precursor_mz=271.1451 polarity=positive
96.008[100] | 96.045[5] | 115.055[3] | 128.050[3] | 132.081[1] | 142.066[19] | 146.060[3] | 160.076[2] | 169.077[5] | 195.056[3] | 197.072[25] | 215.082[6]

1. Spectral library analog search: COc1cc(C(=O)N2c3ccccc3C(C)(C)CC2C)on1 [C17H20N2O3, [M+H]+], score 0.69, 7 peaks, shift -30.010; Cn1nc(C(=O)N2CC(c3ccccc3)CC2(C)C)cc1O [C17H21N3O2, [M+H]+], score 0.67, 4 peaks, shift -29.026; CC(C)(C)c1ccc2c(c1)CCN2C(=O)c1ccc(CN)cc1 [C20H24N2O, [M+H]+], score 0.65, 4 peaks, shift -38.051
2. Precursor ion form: [M+H]+
3. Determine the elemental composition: C16H18N2O2
4. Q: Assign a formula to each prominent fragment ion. 197.072 C12H9N2O+, 142.066 C10H8N+, 96.008 C4H2NO2+
5. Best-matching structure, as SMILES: CC1CC(C)(C)N(C(=O)c2cocn2)c2ccccc21
6. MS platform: Bruker timsTOF Pro 2
7. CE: 40 eV
8. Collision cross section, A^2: 155.6
